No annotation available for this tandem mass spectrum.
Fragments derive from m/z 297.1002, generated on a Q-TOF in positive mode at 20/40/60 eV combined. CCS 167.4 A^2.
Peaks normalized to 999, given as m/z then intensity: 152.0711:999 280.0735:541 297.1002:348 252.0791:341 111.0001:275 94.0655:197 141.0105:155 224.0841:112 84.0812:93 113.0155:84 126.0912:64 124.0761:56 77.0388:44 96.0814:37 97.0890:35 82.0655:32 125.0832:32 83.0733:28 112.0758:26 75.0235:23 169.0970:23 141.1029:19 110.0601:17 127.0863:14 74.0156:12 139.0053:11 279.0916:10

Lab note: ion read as [M+H]+, so M = 297.1002 - 1.0073 = 296.0929 Da.
Formula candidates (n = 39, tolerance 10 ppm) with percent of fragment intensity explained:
C14H17ClN2O3 +0.5 ppm, 100%
C9H14F2N4O5 -1.0 ppm, 99%
C13H17N2O4P +1.1 ppm, 100%
C10H18FN2O5P -2.7 ppm, 99%
C8H18ClN6O2P +4.0 ppm, 99%
Candidates C14H17ClN2O3 and C13H17N2O4P share identical fragment coverage; final call C14H17ClN2O3 (+0.5 ppm, RDBE 7).
Annotated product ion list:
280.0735 C14H15ClNO3+, loss of ammonia (H3N)
252.0791 C13H15ClNO2+, loss of formamide (or NH3 + CO) (CH3NO)
224.0841 C12H15ClNO+, loss of C2H3NO2
152.0711 C8H10NO2+, loss of C6H8ClNO
141.0105 C7H6ClO+, loss of C7H12N2O2
113.0155 C6H6Cl+, loss of C8H12N2O3
111.0001 C6H4Cl+, loss of C8H14N2O3
94.0655 C6H8N+, loss of C8H10ClNO3
84.0812 C5H10N+, loss of C9H8ClNO3; tetrahydropyridinium (piperidine type)
Verdict: NC(=O)C1CCCN(C(=O)COc2ccc(Cl)cc2)C1 (formula C14H17ClN2O3).
